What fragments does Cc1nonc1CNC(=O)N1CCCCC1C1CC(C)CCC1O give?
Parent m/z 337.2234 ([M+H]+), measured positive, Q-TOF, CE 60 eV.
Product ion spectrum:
67.0541:8
70.0649:5
77.0383:6
79.0541:17
81.0696:20
82.0650:4
84.0805:100
89.0387:10
91.0541:10
93.0700:14
95.0857:26
98.0970:6
105.0701:3
107.0856:8
109.1010:3
110.0967:5
121.1013:7
128.0712:8
152.1437:5
180.1753:58
CCS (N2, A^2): 182.5
